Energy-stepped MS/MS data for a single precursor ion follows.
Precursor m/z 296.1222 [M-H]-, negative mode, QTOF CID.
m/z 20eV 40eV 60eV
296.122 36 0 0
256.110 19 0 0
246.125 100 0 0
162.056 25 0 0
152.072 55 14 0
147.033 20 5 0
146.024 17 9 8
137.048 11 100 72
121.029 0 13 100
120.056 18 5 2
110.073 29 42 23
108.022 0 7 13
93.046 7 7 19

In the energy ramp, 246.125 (C13H16N3O2-) starts as the base peak and 121.029 (C7H5O2-) ends as it.
Fragments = 256.110 C14H14N3O2-; 246.125 C13H16N3O2-; 162.056 C9H8NO2-; 152.072 C8H10NO2-; 121.029 C7H5O2-; 110.073 C5H8N3-; 93.046 C5H5N2-
Formula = C14H17F2N3O2
Smiles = COc1ccc(OC(F)F)c(CNC(C)c2ncc[nH]2)c1
Name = {[2-(difluoromethoxy)-5-methoxyphenyl]methyl}[1-(1H-imidazol-2-yl)ethyl]amine
